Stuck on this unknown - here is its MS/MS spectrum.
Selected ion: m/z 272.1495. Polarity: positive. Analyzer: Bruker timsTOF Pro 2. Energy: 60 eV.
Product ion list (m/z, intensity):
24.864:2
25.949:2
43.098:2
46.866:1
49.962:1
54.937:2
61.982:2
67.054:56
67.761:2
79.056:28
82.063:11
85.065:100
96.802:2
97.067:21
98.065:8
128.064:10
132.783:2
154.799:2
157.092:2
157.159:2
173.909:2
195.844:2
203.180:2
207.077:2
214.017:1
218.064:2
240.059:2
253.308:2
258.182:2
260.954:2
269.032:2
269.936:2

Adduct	[M+H]+
Formula	C13H21NO5
Smiles	O=C(NCC1(C(=O)O)CCOCC1)C1CCCCO1
